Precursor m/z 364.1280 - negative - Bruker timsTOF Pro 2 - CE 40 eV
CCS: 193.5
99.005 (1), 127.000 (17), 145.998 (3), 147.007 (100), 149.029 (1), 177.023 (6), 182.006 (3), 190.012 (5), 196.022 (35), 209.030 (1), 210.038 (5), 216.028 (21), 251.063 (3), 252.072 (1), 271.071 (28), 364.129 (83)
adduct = [M-H]-
neutral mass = 365.1351
formula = C18H18F3N3O2
smiles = O=C(NC1CCN(Cc2ccncc2)CC1)c1cc(F)c(F)c(O)c1F
